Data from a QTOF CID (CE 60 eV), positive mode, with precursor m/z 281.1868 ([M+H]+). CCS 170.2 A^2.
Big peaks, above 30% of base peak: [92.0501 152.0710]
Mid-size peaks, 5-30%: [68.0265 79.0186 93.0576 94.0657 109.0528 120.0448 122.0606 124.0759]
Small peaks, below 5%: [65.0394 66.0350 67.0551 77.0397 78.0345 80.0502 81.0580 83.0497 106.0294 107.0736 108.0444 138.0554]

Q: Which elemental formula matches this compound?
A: C15H24N2O3
Q: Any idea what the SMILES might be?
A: CCC1(CO)CCCN1Cc1cc(C(=O)OC)n(C)c1
